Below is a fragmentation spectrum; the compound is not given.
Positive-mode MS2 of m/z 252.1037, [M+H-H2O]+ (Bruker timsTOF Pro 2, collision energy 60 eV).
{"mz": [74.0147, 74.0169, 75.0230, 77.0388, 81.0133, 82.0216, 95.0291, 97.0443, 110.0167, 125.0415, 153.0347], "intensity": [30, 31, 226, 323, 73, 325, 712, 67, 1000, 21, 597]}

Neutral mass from [M+H-H2O]+: 252.1037 + 17.0033 = 269.1070 Da.
Searched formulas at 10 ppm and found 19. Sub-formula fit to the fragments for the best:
C7H20N5O2PS -2.0 ppm, 84%
C13H16FNO4 +2.4 ppm, 100%
C7H17FN5O3P +6.3 ppm, 93%
C13H16FNO4 explains the most fragment signal, so it is taken as the formula (+2.4 ppm, 6 rings plus double bonds).
Peak-by-peak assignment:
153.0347 C8H6FO2+, loss of C5H9NO
110.0167 C6H3FO+, loss of C7H12NO2
95.0291 C6H4F+, loss of C7H11NO3
82.0216 C5H3F+, loss of C8H12NO3
81.0133 C5H2F+, loss of C8H13NO3
77.0388 C6H5+, loss of C7H10FNO3; phenyl
75.0230 C6H3+, loss of C7H12FNO3
Name: 3-[(2-fluoro-4-methoxyphenyl)formamido]-2-methylbutanoic acid; Formula: C13H16FNO4; SMILES: COc1ccc(C(=O)NC(C)C(C)C(=O)O)c(F)c1
